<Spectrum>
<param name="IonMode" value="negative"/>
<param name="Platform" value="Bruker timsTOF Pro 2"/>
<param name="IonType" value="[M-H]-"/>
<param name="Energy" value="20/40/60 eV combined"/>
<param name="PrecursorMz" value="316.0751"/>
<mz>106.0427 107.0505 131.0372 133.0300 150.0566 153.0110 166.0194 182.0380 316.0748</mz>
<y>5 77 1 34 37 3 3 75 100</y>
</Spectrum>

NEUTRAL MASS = 317.0819
PRECURSOR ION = C17H15ClNO3-
FRAGMENTS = 182.0380 C9H9ClNO-, 153.0110 C8H6ClO-, 150.0566 C8H8NO2-, 133.0300 C8H5O2-, 107.0505 C7H7O-
FORMULA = C17H16ClNO3
GROUPS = amide, phenol, benzene ring, aryl chloride
SMILES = O=C(Cc1ccccc1O)NCc1cc(Cl)cc2c1OCC2
